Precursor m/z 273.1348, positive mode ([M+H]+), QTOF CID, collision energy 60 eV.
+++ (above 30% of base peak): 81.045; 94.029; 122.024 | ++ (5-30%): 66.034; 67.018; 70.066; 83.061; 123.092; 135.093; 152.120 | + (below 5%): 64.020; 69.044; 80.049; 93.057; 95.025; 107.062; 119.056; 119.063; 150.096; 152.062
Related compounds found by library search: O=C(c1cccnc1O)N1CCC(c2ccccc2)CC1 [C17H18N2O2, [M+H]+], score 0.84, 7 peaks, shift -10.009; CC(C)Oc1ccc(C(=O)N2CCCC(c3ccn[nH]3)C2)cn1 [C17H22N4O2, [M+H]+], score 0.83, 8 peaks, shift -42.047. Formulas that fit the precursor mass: C14H16N4O2 (+0.7 ppm), C10H21FO7 (+1.4 ppm), C8H22Cl2N6 (-2.9 ppm), C6H21ClN8S (-8.5 ppm); 21 CHNOPSFCl formulas within 10 ppm. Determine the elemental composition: C14H16N4O2. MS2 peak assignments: 122.024 C6H4NO2+; 94.029 C5H4NO+; 81.045 C4H5N2+. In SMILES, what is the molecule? C1C(c2ccn[nH]2)CCCN1C(=O)c1ccc[nH]c1=O. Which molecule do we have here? 3-[3-(1H-pyrazol-5-yl)piperidine-1-carbonyl]pyridin-2-ol.
